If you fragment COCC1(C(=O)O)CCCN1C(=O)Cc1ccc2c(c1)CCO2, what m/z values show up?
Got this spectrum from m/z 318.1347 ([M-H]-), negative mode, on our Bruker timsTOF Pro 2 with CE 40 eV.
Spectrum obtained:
80.049;0.03
82.065;0.18
98.060;0.02
130.042;0.03
158.037;0.06
158.082;1.00
159.045;0.74
